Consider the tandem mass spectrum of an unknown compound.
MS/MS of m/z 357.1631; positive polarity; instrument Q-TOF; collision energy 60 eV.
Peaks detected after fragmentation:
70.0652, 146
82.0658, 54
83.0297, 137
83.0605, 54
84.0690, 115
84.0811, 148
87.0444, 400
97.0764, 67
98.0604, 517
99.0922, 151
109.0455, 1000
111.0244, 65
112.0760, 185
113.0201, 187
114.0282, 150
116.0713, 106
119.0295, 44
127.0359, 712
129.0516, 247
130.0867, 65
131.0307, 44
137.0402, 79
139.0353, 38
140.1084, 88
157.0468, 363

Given [M+H]+, one obtains M = 357.1631 - 1.0073 = 356.1558 Da.
Mass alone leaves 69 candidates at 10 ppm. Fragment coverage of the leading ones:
C11H26FN6O2PS -0.4 ppm, 94%
C10H22F2N8O2S +1.1 ppm, 97%
C17H22F2N2O4 +3.0 ppm, 100%
C11H23F2N6O3P +5.9 ppm, 97%
On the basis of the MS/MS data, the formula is C17H22F2N2O4 (+3.0 ppm; 7 rings and double bonds).
Fragment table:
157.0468 C8H7F2O+, loss of C9H16N2O3
129.0516 C7H7F2+, loss of C10H16N2O4
127.0359 C7H5F2+, loss of C10H18N2O4
113.0201 C6H3F2+, loss of C11H20N2O4
112.0760 C6H10NO+, loss of C11H13F2NO3
98.0604 C5H8NO+, loss of C12H15F2NO3
87.0444 C4H7O2+, loss of C13H16F2N2O2
Rough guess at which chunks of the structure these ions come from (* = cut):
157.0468 *C(C)Oc1cccc(F)c1F
113.0201 *c1cccc(F)c1F
87.0444 *CCCC(=O)O
These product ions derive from CC(Oc1cccc(F)c1F)C(=O)N1CCN(CCCC(=O)O)CC1, molecular formula C17H22F2N2O4.
